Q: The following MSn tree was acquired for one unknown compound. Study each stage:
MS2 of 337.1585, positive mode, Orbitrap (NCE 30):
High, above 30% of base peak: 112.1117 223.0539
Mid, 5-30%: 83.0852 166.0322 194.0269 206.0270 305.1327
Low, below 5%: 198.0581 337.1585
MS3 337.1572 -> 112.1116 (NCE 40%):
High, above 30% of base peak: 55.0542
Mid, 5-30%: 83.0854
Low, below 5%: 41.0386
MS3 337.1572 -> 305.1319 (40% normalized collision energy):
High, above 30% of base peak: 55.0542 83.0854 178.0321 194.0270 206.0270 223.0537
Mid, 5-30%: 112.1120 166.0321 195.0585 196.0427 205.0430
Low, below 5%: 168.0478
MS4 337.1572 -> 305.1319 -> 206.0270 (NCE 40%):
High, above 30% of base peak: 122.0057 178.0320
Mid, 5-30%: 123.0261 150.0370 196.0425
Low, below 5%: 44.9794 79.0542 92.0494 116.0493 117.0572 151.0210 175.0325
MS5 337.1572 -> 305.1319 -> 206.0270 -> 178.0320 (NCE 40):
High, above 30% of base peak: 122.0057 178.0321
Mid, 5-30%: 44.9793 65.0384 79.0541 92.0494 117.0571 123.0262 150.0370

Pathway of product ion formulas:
C17H25N2O3S+ -(C10H11NO3S)-> C7H14N+
C17H25N2O3S+ -(CH4O)-> C16H21N2O2S+ -(C6H13N)-> C10H8NO2S+ -(CO)-> C9H8NOS+
Adduct: [M+H]+
Formula: C17H24N2O3S
Smiles: COC(=O)c1c(NC(=O)CNC2CCCCC2)sc2c1CCC2
Name: methyl 2-{[(cyclohexylamino)acetyl]amino}-5,6-dihydro-4H-cyclopenta[b]thiophene-3-carboxylate
